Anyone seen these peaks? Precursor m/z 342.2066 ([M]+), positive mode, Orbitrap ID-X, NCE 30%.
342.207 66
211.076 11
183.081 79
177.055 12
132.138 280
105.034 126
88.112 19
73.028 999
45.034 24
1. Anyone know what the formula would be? C21H28NO3+
2. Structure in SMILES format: CC[N+](C)(CC)CCOC(=O)C(O)(c1ccccc1)c1ccccc1
3. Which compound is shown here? Methylbenactyzium
